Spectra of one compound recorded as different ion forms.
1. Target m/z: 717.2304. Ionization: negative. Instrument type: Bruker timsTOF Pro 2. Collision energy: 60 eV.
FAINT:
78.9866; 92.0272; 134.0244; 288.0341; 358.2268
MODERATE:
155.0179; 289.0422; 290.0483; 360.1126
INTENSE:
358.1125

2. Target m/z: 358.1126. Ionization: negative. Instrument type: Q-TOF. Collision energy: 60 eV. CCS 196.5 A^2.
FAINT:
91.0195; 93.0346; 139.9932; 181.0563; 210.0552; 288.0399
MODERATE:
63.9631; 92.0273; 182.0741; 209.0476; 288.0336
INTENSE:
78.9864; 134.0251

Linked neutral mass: 359.1188 from 717.2304 as [2M-H]-; 359.1199 from 358.1126 as [M-H]-
{"formula": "C19H21NO4S", "fragments": "from the [M-H]- precursor, 209.0476 C13H7NO2-; 134.0251 C7H4NO2-; 92.0273 C6H4O-; 78.9864 CH3O2S-; 63.9631 O2S-", "smiles": "CS(=O)(=O)c1cccc(C(=O)Nc2cccc(OC3CCCC3)c2)c1"}
